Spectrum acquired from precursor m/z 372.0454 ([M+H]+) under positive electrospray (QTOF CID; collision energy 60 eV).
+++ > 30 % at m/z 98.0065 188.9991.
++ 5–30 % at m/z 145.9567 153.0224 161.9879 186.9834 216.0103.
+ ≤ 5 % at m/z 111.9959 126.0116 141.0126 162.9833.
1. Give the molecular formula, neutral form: C14H15Cl2N5OS
2. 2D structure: O=C(NCc1nccs1)N1CCN(c2ncc(Cl)cc2Cl)CC1
